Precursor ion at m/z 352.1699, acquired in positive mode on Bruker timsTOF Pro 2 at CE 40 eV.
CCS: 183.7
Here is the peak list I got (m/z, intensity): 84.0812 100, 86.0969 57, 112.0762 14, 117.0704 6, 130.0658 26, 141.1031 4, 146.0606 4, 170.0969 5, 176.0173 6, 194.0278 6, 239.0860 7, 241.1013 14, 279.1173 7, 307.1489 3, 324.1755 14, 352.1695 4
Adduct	[M+H]+
Neutral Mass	351.1617
Fragments	324.1755 C16H26N3O2S+; 130.0658 C9H8N+; 112.0762 C6H10NO+; 86.0969 C5H12N+; 84.0812 C5H10N+
Formula	C17H25N3O3S
Groups	lactam, tertiary amine, sulfonamide, benzene ring
Smiles	O=S(=O)(c1cccc2c1CCN(C1CCCCNC1=O)C2)N(C)C
